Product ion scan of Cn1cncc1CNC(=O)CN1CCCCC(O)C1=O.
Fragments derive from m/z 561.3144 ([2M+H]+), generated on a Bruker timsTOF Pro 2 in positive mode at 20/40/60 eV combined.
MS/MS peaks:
HIGH (over 30%):
95.062 [C5H7N2+], 281.162 [C13H21N4O3+]
MID (5 to 30%):
83.061 [C4H7N2+], 112.088 [C5H10N3+], 114.089 [C6H12NO+]
LOW (up to 5%):
142.086 [C7H12NO2+], 170.085, 263.152 [C13H19N4O2+]
